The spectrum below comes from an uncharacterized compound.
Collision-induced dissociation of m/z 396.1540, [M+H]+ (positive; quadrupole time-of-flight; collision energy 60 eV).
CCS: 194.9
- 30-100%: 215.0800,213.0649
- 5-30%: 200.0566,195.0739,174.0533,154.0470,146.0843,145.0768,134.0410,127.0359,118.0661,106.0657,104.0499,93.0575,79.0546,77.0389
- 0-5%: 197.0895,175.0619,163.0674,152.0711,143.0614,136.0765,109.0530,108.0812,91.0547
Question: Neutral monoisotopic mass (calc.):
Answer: 395.1457
Question: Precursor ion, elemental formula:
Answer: C19H21F3N3O3+
Question: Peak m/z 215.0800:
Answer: C10H10F3N2+
Question: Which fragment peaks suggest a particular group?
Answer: 91.0547 = benzyl/tropylium; 77.0389 = phenyl
Question: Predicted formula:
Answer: C19H20F3N3O3
Question: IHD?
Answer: 10
Question: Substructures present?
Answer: amide, alcohol, methoxy, benzene ring, pyrimidine, trifluoromethyl
Question: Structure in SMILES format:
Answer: COc1ccc(NC(=O)C2CCc3nc(C)nc(C(F)(F)F)c3C2)cc1CO
